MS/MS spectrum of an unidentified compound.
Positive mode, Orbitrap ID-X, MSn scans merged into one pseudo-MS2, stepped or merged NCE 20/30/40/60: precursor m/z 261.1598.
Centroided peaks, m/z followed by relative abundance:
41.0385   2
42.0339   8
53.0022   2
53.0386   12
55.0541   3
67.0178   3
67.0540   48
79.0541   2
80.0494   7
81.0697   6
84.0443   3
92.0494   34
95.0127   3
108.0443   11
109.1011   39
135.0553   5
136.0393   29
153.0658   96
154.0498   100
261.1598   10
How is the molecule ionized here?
[M+H]+
Candidate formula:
C15H20N2O2
Structure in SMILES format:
Cn1ccc(=O)c(C(=O)NC2CCCC3(CC3)C2)c1
